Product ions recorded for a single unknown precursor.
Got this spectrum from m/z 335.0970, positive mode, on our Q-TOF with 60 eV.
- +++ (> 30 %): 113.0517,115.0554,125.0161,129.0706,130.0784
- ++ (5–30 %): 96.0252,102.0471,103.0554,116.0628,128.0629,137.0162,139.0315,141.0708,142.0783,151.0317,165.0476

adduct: [M+H]+
neutral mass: 334.0884
precursor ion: C17H17ClFN2O2+
fragments: 113.0517 C5H6FN2+; 96.0252 C5H3FN+
formula: C17H16ClFN2O2
rdbe: 10
groups: amide, benzene ring, pyridine, aryl fluoride, aryl chloride
smiles: O=C(Nc1ccncc1F)C1(c2cccc(Cl)c2)CCOCC1
